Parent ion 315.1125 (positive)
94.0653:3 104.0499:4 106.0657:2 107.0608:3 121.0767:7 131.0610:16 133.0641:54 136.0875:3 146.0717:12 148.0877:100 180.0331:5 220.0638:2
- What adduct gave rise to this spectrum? [M+H]+
- Mass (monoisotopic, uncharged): 314.1047
- Molecular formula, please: C15H15ClN6
- What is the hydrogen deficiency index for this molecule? 11
- Tentative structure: Cc1nc(N2CCCC2c2ccc(N)nn2)c(Cl)cc1C#N
- Which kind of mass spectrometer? Bruker timsTOF Pro 2
- Collision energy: 40 eV
- Collision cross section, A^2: 173.5
